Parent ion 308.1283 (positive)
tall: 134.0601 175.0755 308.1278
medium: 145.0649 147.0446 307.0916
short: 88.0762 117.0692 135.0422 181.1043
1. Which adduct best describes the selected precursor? [M+H-CH3OH]+
2. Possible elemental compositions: C20H21NO4 (+0.5 ppm), C13H27ClN3O3P (-1.8 ppm), C18H26FNS2 (-5.4 ppm); 47 CHNOPSFCl formulas within 10 ppm
3. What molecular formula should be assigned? C20H21NO4
4. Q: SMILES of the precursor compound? COCc1ccccc1C(=O)NCC1(c2ccc3c(c2)OCO3)CC1
5. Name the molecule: N-{[1-(1,3-dioxaindan-5-yl)cyclopropyl]methyl}-2-(methoxymethyl)benzamide
6. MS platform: Bruker timsTOF Pro 2
7. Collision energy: 20 eV
8. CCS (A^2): 170.8
